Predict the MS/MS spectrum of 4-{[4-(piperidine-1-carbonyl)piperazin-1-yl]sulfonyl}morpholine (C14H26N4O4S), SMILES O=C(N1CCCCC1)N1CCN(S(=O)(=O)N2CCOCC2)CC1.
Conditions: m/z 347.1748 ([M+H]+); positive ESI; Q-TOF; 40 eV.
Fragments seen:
69.070 (28)
70.065 (2)
84.081 (8)
112.076 (100)
114.054 (6)
123.061 (9)
129.103 (3)
